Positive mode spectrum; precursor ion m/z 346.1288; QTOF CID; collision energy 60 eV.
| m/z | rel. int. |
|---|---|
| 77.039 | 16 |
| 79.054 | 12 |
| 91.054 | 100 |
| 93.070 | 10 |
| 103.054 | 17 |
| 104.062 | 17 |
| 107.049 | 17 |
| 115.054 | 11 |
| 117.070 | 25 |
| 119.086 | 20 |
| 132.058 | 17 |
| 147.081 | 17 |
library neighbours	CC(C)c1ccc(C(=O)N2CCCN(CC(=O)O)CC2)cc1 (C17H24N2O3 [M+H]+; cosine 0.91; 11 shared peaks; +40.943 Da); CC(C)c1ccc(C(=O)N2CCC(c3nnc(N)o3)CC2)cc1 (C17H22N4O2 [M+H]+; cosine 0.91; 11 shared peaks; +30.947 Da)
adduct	[M+H]+
neutral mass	345.1210
formula	C16H21F2NO3S
diagnostic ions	91.054 = benzyl/tropylium, 77.039 = phenyl
smiles	CC1(C)Cc2cc(S(=O)(=O)NC3CCCC(F)(F)C3)ccc2O1
